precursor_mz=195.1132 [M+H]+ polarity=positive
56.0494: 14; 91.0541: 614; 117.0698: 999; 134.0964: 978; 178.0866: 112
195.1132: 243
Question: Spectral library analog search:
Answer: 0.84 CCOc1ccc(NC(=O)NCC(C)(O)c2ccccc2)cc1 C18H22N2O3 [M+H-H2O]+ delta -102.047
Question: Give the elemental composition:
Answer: C10H14N2O2
Question: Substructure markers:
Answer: 91.0541 = benzyl/tropylium
Question: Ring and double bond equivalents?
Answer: 5
Question: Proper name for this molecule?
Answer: Solriamfetol
Question: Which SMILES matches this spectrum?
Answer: NC(=O)OCC(N)Cc1ccccc1
Question: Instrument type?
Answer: Orbitrap ID-X
Question: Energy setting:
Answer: NCE 15%
